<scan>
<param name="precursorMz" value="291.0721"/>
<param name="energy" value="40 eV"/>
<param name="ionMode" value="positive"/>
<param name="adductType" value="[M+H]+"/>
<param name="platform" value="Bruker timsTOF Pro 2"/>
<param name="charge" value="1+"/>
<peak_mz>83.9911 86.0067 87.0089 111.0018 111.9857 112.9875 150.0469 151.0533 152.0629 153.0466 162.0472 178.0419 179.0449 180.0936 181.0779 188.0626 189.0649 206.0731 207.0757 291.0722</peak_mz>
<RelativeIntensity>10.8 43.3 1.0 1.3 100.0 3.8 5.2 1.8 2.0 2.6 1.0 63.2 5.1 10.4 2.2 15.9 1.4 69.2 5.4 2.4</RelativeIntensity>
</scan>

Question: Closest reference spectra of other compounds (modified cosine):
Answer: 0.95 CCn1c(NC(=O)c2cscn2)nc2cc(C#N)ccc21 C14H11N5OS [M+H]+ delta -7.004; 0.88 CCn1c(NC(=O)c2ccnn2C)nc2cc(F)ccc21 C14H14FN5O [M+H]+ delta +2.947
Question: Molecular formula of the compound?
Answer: C13H11FN4OS
Question: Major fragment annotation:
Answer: 206.0731 C10H9FN3O+; 178.0419 C8H5FN3O+; 111.9857 C4H2NOS+
Question: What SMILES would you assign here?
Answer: CCn1c(NC(=O)c2cscn2)nc2cc(F)ccc21
